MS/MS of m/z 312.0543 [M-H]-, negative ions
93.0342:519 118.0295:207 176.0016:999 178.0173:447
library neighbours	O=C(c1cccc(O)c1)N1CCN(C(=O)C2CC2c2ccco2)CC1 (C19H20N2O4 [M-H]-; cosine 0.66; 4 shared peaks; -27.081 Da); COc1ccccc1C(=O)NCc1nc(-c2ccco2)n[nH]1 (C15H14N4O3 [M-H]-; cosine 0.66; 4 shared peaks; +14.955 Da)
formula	C16H12ClN3O2
precursor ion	C16H11ClN3O2-
class	Diazanaphthalenes / Benzodiazines
smiles	Clc1ccc2ncnc(NCc3ccc4c(c3)OCO4)c2c1
name	MBCQ
instrument	Orbitrap ID-X
collision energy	60% (normalized)
